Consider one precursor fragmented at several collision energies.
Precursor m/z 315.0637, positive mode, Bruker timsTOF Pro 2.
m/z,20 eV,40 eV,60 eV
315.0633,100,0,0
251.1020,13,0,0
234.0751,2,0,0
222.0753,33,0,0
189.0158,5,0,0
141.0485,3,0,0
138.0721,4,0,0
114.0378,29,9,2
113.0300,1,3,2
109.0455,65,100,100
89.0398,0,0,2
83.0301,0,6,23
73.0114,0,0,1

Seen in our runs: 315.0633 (C13H16FN2O2S2+) tops the low-energy scan, 109.0455 (C7H6F+) tops the high-energy scan.
Determine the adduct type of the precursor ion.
[M+H]+
What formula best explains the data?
C13H15FN2O2S2
Predicted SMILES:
Cc1cnc(CCNS(=O)(=O)Cc2cccc(F)c2)s1
